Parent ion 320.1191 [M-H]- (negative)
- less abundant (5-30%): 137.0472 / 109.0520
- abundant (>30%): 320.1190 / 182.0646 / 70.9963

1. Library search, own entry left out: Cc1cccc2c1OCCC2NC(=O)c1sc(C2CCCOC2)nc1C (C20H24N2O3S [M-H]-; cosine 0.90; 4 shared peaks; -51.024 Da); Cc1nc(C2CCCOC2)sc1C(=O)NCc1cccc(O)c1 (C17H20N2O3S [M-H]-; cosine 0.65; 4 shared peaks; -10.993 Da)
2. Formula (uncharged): C14H19N5O2S
3. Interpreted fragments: 182.0646 C9H12NOS-, 137.0472 C5H5N4O-, 109.0520 C4H5N4-
4. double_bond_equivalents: 8
5. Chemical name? 4-methyl-N-[(4-methyl-4H-1,2,4-triazol-3-yl)methyl]-2-(oxan-3-yl)-1,3-thiazole-5-carboxamide
6. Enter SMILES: Cc1nc(C2CCCOC2)sc1C(=O)NCc1nncn1C
7. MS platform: Bruker timsTOF Pro 2
8. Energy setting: stepped 20/40/60 eV
9. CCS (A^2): 183.8
